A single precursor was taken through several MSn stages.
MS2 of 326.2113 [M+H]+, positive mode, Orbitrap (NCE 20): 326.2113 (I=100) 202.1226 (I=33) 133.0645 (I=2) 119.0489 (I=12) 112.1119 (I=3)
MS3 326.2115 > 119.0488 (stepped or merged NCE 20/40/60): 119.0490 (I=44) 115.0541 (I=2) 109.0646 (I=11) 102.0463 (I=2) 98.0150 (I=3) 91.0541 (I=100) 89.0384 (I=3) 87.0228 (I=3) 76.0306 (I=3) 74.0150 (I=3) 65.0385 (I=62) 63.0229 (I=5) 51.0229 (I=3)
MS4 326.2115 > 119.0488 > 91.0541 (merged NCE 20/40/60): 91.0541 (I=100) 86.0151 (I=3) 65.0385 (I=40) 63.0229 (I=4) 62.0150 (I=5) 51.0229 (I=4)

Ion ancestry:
C21H28NO2+ -(C13H21NO)-> C8H7O+ -(CO)-> C7H7+
formula: C21H27NO2
smiles: C1CCCN(CC(O)COc2ccccc2-c2ccccc2)CC1
